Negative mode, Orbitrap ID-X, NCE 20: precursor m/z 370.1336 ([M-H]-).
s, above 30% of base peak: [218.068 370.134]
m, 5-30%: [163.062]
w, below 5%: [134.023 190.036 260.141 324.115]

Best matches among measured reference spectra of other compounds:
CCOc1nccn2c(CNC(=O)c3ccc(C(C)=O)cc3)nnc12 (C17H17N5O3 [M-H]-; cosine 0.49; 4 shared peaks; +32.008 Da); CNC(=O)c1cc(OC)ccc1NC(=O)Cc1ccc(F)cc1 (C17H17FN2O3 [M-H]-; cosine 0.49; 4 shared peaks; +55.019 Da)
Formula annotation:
C18H21N5O2S
SMILES:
CCOc1nccn2c(CNC(=O)C3(c4cccs4)CCCC3)nnc12
